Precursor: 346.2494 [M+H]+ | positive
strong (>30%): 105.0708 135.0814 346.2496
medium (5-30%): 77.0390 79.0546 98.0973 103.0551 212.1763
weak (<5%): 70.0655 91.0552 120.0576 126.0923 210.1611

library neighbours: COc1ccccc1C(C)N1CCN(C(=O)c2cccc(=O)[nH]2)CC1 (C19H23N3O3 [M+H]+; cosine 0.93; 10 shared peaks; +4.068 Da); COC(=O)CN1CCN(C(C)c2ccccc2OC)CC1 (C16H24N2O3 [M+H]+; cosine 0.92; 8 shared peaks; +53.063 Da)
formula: C20H31N3O2
diagnostic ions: 77.0390 = phenyl
groups: amide, methoxy, tertiary amine, benzene ring, piperidine, piperazine
name: 1-[1-(2-methoxyphenyl)ethyl]-4-(1-methylpiperidine-3-carbonyl)piperazine
smiles: c1cccc(C(C)N2CCN(C(=O)C3CCCN(C)C3)CC2)c1OC
instrument: Bruker timsTOF Pro 2
collision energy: 20/40/60 eV combined
ccs: 192.3
